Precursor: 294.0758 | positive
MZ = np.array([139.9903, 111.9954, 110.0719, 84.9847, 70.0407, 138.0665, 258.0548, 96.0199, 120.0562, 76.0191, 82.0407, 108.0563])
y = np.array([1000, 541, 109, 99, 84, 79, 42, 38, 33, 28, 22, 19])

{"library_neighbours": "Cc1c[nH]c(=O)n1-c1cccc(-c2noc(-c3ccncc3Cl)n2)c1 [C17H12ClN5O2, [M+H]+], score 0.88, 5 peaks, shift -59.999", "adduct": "[M+H]+", "candidate_formulas": "C12H12ClN5O2 (+1.9 ppm), C12H14F3NO2S (-4.1 ppm), C7H13Cl2N9 (+4.9 ppm), C9H15F4NO3S (-8.0 ppm); 50 CHNOPSFCl formulas within 10 ppm", "formula": "C12H12ClN5O2", "fragments": "258.0548 C12H9ClN5+; 139.9903 C6H3ClNO+; 138.0665 C6H8N3O+; 120.0562 C6H6N3+; 111.9954 C5H3ClN+; 110.0719 C5H8N3+; 96.0199 C3H2N3O+; 70.0407 C2H4N3+", "groups": "amide, pyridine, aryl chloride", "smiles": "O=C(NC1CCOC1c1ncn[nH]1)c1ccncc1Cl", "instrument": "Bruker timsTOF Pro 2", "collision_energy": "40 eV", "ccs": "162.6"}
